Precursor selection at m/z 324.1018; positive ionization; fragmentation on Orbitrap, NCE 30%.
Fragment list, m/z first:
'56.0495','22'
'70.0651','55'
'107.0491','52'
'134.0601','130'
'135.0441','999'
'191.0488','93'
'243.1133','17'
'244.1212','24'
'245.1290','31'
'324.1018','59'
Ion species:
[M+H]+
Assigned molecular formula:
C14H17N3O4S
Proposed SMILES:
CCn1cc(S(=O)(=O)NCc2ccc(C(=O)O)cc2)nc1C
Compound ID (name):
4-[(1-ethyl-2-methyl-1H-imidazole-4-sulfonamido)methyl]benzoic acid
